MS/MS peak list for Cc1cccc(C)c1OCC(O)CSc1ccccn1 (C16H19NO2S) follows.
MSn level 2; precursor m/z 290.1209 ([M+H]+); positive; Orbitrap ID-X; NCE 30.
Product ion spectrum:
strong (>30%): 136.0215 [C7H6NS+] 150.0371 [C8H8NS+] 161.0960 [C11H13O+] 168.0478 [C8H10NOS+]
medium (5-30%): 105.0698 [C8H9+] 112.0214 [C5H6NS+] 119.0854 [C9H11+] 122.0599 133.1011 [C10H13+] 143.0854 [C11H11+] 146.0725 [C10H10O+] 151.0449 [C8H9NS+] 272.1105 [C16H18NOS+] 290.1213 [C16H20NO2S+]
weak (<5%): 55.0178 [C3H3O+] 111.0137 [C5H5NS+] 118.0651 124.0214 [C6H6NS+] 131.0855 [C10H11+] 135.0803 [C9H11O+]
